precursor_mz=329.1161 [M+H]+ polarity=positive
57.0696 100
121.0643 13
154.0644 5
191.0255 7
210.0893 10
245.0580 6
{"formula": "C17H17ClN4O", "precursor_ion": "C17H18ClN4O+", "fragments": "245.0580 C12H10ClN4+, 210.0893 C12H10N4+, 57.0696 C4H9+", "groups": "amide, benzene ring, aryl chloride", "smiles": "CC(C)(C)C(=O)Nc1cc2nn(-c3ccccc3)nc2cc1Cl", "instrument": "Orbitrap ID-X", "collision_energy": "NCE 60"}
